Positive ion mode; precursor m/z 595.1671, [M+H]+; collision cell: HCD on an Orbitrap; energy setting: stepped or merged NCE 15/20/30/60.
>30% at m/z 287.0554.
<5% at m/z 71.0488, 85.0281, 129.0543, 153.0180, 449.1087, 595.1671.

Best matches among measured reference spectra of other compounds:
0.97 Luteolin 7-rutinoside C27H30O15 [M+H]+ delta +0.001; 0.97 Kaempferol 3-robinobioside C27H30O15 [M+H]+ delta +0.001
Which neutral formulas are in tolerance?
C21H40ClN2O9PS2 (-0.5 ppm), C24H34Cl2F5N2O3P (-1.0 ppm), C27H30O15 (+2.3 ppm), C27H25Cl2FN10O (+4.1 ppm); 444 CHNOPSFCl formulas within 5 ppm
Which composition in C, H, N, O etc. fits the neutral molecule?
C27H30O15
PRECURSOR_FORMULA:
C27H31O15+
Ring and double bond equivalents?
13
